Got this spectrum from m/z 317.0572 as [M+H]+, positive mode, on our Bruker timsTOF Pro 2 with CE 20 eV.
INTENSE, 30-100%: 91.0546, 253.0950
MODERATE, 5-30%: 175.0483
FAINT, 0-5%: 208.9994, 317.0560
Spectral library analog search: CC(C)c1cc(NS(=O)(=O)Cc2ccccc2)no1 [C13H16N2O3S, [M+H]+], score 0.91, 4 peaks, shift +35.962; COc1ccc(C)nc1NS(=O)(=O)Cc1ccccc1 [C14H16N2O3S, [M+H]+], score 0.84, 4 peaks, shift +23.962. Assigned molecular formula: C13H11F3N2O2S. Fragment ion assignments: 91.0546 C7H7+. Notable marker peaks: 91.0546 = benzyl/tropylium. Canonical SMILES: O=S(=O)(Cc1ccccc1)Nc1cccc(C(F)(F)F)n1.
